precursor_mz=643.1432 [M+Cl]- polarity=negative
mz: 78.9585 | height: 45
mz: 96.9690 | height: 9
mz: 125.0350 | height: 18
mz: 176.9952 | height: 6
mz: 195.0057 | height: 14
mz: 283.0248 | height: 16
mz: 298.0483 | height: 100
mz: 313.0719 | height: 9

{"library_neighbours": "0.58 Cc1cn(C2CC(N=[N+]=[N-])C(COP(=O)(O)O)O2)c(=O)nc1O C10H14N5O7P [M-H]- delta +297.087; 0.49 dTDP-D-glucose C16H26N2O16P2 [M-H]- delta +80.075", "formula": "C28H32O15", "fragments": "313.0719 C17H13O6-, 298.0483 C16H10O6-", "class": "Phenylpropanoids and polyketides / Isoflavonoids", "np_class": "Shikimates and Phenylpropanoids; Isoflavonoids; Isoflavones", "smiles": "COc1ccc(-c2coc3cc(OC4OC(COC5OCC(O)C(O)C5O)C(O)C(O)C4O)c(OC)c(O)c3c2=O)cc1", "name": "Kakkalide", "instrument": "Orbitrap ID-X", "collision_energy": "NCE 60%"}
